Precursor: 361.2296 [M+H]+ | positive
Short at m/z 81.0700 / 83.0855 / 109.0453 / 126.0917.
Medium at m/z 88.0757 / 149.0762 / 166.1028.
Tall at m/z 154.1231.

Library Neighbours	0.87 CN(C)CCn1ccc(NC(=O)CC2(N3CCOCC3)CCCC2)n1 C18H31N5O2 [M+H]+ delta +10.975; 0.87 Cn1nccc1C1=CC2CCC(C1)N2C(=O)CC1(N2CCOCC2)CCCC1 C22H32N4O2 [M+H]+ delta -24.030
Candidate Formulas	C19H34FO3P (-1.8 ppm), C21H29FN2O2 (+2.8 ppm), C16H27F3N6 (-7.2 ppm), C16H32N4O3S (+7.8 ppm); 29 CHNOPSFCl formulas within 10 ppm
Formula	C21H29FN2O2
Fragments	166.1028 C10H13FN+, 154.1231 C9H16NO+, 149.0762 C10H10F+, 109.0453 C7H6F+, 88.0757 C4H10NO+
Diagnostic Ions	109.0453 = fluorobenzyl
Smiles	O=C(CC1(N2CCOCC2)CCCC1)NCC1(c2cccc(F)c2)CC1
Name	N-{[1-(3-fluorophenyl)cyclopropyl]methyl}-2-[1-(morpholin-4-yl)cyclopentyl]acetamide
Instrument	Bruker timsTOF Pro 2
Collision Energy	40 eV
Ccs	184.5
